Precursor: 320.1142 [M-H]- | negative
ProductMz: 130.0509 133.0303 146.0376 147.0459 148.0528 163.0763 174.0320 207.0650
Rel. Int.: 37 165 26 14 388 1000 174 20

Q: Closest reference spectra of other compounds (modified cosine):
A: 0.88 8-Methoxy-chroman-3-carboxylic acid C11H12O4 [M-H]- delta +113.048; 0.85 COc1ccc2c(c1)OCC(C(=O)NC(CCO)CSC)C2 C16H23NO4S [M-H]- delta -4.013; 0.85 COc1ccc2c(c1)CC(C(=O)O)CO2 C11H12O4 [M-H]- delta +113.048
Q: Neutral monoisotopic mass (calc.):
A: 321.1212
Q: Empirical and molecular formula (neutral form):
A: C16H19NO6
Q: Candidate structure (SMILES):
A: COc1ccc2c(c1)OCC(C(=O)N1CCOCC1C(=O)O)C2
Q: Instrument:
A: Bruker timsTOF Pro 2
Q: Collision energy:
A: 40 eV
Q: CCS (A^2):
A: 180.7
